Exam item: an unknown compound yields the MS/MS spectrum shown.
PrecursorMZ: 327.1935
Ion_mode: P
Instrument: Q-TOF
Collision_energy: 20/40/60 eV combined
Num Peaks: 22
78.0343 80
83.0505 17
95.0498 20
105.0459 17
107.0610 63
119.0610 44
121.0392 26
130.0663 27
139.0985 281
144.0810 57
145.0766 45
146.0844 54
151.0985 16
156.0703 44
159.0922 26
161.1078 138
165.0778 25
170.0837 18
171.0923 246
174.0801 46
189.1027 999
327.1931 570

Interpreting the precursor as [M+H]+ gives M = 327.1935 - 1.0073, i.e. 326.1862 Da.
Within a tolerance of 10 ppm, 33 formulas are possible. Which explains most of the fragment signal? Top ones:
C14H23FN6O2 -1.3 ppm, 88%
C17H22N6O +2.2 ppm, 97%
C15H27N4O2P -2.9 ppm, 88%
C14H26N6OS -8.1 ppm, 86%
Most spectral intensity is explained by C17H22N6O; it sits at +2.2 ppm with RDBE 10.
Major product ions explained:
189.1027 C11H13N2O+, loss of C6H10N4
171.0923 C11H11N2+, loss of C6H12N4O
161.1078 C10H13N2+, loss of C7H10N4O
139.0985 C6H11N4+, loss of C11H12N2O
78.0343 C5H4N+, loss of C12H19N5O
Spectrum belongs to (3S,4S)-N-(4-cyclopropyl-5-methyl-4H-1,2,4-triazol-3-yl)-4-methyl-1-(pyridin-2-yl)pyrrolidine-3-carboxamide (C17H22N6O); structure given as Cc1nnc(NC(=O)C2CN(c3ccccn3)CC2C)n1C1CC1.
